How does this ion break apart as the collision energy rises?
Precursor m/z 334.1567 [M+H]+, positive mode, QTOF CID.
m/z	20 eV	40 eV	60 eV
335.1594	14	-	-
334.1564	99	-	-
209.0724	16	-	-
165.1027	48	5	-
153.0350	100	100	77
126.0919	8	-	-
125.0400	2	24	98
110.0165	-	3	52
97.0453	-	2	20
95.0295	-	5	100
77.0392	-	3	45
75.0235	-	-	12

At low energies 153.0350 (C8H6FO2+) dominates the spectrum; 95.0295 (C6H4F+) does so at high energies.
1. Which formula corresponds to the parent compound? C17H20FN3O3
2. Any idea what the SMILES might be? COc1cc(C(=O)NC2CCC(Cc3nnc(C)o3)C2)ccc1F
